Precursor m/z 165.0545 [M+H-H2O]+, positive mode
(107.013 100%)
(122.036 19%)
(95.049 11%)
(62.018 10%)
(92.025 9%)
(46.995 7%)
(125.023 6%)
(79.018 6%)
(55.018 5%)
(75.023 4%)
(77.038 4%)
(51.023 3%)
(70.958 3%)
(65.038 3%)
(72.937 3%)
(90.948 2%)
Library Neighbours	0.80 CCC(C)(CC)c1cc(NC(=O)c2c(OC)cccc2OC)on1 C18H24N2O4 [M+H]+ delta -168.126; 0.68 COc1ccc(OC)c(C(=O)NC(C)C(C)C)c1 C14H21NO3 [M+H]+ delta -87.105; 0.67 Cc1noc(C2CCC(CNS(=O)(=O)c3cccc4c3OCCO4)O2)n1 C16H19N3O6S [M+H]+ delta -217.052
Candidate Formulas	C7H12F2OS (+0.5 ppm), C9H10O4 (-0.7 ppm), C4H11ClN4O2 (+4.0 ppm)
Formula	C9H10O4
Np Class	Shikimates and Phenylpropanoids; Phenolic acids (C6-C1); Simple phenolic acids
Smiles	COc1cccc(OC)c1C(=O)O
Name	2,6-DIMETHOXYBENZOIC ACID
Reported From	Molineria capitulata, Curculigo orchioides
Instrument	Orbitrap ID-X
Collision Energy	60% (normalized)
